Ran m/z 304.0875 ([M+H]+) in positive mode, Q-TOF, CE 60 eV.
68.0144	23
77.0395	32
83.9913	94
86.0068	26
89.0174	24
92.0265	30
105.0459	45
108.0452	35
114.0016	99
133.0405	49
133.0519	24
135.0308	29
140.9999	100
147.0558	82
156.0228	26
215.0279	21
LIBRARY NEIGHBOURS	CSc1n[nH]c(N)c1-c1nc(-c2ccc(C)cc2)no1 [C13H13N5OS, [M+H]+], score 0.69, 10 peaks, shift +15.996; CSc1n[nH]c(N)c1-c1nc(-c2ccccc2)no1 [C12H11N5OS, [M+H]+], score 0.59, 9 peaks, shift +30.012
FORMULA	C13H13N5O2S
PRECURSOR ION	C13H14N5O2S+
DIAGNOSTIC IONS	77.0395 = phenyl
RDBE	10
SMILES	COc1ccc(-c2noc(-c3c(SC)n[nH]c3N)n2)cc1
